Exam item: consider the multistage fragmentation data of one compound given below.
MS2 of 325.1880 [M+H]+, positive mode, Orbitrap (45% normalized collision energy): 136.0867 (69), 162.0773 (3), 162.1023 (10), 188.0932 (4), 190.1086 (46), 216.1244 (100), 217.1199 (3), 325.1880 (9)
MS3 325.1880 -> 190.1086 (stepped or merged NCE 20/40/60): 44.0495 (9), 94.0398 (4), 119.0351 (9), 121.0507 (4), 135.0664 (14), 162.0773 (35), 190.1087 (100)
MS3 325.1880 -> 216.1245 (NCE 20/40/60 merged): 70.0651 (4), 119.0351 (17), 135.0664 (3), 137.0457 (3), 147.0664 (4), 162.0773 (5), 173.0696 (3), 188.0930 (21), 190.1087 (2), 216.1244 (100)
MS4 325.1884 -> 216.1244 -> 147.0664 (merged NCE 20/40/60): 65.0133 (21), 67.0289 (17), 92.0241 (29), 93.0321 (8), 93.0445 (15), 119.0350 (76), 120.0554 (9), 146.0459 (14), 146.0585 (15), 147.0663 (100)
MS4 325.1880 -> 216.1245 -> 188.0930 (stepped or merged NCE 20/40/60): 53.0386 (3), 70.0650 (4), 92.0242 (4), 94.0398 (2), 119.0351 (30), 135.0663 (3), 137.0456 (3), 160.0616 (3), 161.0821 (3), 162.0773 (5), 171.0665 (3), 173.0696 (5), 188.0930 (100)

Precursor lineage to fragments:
C16H21N8+ -(C7H9N3)-> C9H12N5+
C16H21N8+ -(C5H7N3)-> C11H14N5+ -(C4H7N)-> C7H7N4+
C16H21N8+ -(C5H7N3)-> C11H14N5+ -(C2H4)-> C9H10N5+
Molecular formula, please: C16H20N8
Any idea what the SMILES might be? CCn1cnc2c(N3CCN(c4ccnc(C)n4)CC3)ncnc21
Record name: 9-ethyl-6-[4-(2-methylpyrimidin-4-yl)piperazin-1-yl]-9H-purine
